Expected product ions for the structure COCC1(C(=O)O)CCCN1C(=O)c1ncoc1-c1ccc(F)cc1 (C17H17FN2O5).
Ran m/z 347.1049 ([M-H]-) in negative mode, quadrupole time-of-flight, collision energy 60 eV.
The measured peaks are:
65.998|4%; 95.030|4%; 113.027|9%; 114.035|5%; 120.025|10%; 133.033|56%; 134.041|52%; 162.036|9%; 163.020|8%; 168.009|6%; 188.015|100%; 225.060|5%; 226.068|3%
Ion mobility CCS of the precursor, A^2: 177.3
